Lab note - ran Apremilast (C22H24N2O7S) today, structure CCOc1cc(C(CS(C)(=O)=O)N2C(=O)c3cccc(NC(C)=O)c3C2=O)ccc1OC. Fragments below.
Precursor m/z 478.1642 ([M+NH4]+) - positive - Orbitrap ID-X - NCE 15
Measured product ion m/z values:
178.0988: 12; 257.0837: 100
